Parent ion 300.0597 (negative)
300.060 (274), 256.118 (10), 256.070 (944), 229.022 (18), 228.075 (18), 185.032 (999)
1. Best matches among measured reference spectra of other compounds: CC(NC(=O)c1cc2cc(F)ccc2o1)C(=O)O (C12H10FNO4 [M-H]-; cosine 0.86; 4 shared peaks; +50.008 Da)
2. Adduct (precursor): [M-H]-
3. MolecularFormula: C12H10F3N3O3
4. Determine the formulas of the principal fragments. 256.070 C11H9F3N3O-; 185.032 C8H4F3N2-
5. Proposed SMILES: CC(NC(=O)c1ccn2cc(C(F)(F)F)nc2c1)C(=O)O
6. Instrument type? Orbitrap ID-X
7. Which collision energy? 20% (normalized)
